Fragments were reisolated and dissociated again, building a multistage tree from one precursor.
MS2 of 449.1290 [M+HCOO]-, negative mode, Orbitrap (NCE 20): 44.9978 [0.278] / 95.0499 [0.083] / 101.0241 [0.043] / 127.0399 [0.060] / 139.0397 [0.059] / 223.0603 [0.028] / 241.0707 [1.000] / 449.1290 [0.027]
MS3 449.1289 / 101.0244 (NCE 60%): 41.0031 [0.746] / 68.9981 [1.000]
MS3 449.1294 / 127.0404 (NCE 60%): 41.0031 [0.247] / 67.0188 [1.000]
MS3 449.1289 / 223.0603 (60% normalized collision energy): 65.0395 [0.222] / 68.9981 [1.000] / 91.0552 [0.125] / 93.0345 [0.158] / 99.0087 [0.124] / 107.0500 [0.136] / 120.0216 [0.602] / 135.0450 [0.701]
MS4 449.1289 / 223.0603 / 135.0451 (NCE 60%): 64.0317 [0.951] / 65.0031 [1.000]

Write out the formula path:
C18H25O13-, minus C14H20O10 gives C4H5O3-
C18H25O13-, minus C12H18O10 gives C6H7O3-
C18H25O13-, minus C7H14O8 gives C11H11O5-, minus C3H4O3 gives C8H7O2-
{"formula": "C17H24O11", "smiles": "COC(=O)C1=COC(OC2OC(CO)C(O)C(O)C2O)C2C(C)CC(=O)C12O", "name": "Hastatoside"}
